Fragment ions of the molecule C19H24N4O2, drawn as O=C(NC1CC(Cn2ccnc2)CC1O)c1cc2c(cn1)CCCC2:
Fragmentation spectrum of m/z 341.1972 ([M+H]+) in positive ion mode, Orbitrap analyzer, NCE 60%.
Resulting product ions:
TALL, over 30% | 150.0913
MEDIUM, 5 to 30% | 69.0447 79.0542 159.0917 178.0864
SHORT, up to 5% | 67.0542 97.0648 105.0699
